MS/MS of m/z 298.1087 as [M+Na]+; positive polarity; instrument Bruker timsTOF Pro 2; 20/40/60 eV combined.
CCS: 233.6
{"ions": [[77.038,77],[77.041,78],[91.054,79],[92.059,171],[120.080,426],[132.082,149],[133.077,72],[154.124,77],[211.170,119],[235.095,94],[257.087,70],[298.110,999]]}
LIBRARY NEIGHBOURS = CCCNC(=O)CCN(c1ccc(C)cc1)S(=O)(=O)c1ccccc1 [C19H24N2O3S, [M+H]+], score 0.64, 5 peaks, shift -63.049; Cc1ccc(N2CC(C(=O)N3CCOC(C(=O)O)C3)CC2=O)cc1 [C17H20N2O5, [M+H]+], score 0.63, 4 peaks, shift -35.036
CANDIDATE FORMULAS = C12H21NO4S (+1.3 ppm), C11H19FN3O2P (-1.5 ppm), C9H20ClF2N3O2 (-6.3 ppm), C16H13N5 (+8.7 ppm), C12H18FNO5 (+9.4 ppm); 17 CHNOPSFCl formulas within 10 ppm
FORMULA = C12H21NO4S
FRAGMENTS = 154.124 C9H16NO+, 120.080 C8H10N+, 91.054 C7H7+, 77.038 C6H5+
SMILES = COC1CC(N(C)S(=O)(=O)C2COC2)C12CCC2
